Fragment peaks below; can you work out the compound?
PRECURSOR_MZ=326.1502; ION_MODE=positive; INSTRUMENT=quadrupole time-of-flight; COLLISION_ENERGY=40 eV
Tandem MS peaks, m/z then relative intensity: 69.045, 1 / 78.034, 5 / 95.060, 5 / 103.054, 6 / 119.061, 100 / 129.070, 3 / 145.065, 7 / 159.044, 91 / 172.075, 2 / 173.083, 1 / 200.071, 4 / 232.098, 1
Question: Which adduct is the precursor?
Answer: [M+H]+
Question: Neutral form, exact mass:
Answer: 325.1426
Question: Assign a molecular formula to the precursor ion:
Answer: C18H20N3O3+
Question: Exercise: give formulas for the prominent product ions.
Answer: 200.071 C12H10NO2+; 159.044 C10H7O2+; 119.061 C7H7N2+; 103.054 C8H7+; 95.060 C5H7N2+; 78.034 C5H4N+
Question: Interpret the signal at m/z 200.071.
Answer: C12H10NO2+
Question: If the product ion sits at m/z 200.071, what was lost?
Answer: C6H10N2O
Question: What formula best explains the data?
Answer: C18H19N3O3
Question: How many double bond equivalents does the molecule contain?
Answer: 11
Question: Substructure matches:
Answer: amide; methoxy; benzene ring; pyrrolidine; furan; imidazole
Question: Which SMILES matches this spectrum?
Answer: C1C(OC)CC(c2ncc[nH]2)N1C(=O)c1cc2cccc(C)c2o1
